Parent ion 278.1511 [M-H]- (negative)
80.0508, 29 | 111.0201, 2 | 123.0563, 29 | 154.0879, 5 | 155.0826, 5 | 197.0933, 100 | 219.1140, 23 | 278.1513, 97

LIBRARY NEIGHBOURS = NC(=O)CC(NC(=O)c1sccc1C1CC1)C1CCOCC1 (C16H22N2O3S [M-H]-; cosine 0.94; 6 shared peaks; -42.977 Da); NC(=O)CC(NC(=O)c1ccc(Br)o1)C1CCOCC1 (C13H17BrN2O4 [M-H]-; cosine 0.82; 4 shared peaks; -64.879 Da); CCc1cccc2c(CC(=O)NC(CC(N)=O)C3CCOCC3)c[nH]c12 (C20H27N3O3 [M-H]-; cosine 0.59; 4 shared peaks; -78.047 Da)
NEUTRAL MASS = 279.1583
FORMULA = C14H21N3O3
PRECURSOR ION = C14H20N3O3-
FRAGMENTS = 219.1140 C12H15N2O2-; 197.0933 C9H13N2O3-; 155.0826 C7H11N2O2-; 123.0563 C6H7N2O-; 80.0508 C5H6N-
SMILES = Cc1[nH]ccc1C(=O)NC(CC(N)=O)C1CCOCC1
INSTRUMENT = Bruker timsTOF Pro 2
COLLISION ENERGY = 20 eV
CCS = 171.3
